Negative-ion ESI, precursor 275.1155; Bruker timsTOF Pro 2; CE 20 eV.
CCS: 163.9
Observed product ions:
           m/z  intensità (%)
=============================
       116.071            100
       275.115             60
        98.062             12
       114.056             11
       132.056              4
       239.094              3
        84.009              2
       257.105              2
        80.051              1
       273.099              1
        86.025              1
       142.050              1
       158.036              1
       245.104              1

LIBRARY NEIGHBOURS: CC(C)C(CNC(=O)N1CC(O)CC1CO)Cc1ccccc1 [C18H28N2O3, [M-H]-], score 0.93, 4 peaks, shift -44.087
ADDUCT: [M-H]-
NEUTRAL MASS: 276.1222
FORMULA: C13H16N4O3
SMILES: c1ccn2ncc(NC(=O)N3CC(O)CC3CO)c2c1
